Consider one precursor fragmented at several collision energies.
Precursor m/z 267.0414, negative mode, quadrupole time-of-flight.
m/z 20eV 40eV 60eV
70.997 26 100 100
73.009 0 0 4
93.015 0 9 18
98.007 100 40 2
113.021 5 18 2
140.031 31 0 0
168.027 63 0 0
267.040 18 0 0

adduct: [M-H]-
formula: C12H10F2N2OS
smiles: c1(F)cc(F)cc(CNC(=O)c2scnc2C)c1
name: N-[(3,5-difluorophenyl)methyl]-4-methyl-1,3-thiazole-5-carboxamide
